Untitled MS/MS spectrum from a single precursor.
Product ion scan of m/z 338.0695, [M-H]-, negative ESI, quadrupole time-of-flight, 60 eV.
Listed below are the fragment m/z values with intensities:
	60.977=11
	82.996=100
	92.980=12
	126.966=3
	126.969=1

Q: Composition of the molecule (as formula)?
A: C16H18FNO2S2
Q: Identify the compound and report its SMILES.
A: CC(C)C(NC(=O)CS(=O)c1cccs1)c1ccc(F)cc1
